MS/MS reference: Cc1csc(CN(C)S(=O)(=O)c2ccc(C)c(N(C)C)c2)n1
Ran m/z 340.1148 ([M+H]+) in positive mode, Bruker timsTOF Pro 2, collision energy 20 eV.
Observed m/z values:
m/e = 112.022,114.018,134.097,201.061,227.085,245.111,309.073,311.070,340.116
RelativeIntensity = 100,5,3,4,12,18,68,8,78
ann = C5H6NS+,-,C9H12N+,-,C10H15N2O2S+,-,C14H17N2O2S2+,-,C15H22N3O2S2+
CCS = 181.3
